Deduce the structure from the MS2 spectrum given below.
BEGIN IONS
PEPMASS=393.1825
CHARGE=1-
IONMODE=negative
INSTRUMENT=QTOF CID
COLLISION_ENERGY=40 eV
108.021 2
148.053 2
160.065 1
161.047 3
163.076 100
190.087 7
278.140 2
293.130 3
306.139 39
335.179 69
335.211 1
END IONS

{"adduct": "[M-H]-", "neutral_mass": "394.1893", "precursor_ion": "C23H25N2O4-", "fragments": "335.179 C21H23N2O2-; 306.139 C19H18N2O2-; 190.087 C11H12NO2-; 163.076 C10H11O2-; 161.047 C9H7NO2-", "formula": "C23H26N2O4", "groups": "amide, lactam, benzene ring", "smiles": "CCN1C(=O)CCc2cc(NC(=O)COc3cccc4c3OC(C)(C)C4)ccc21"}
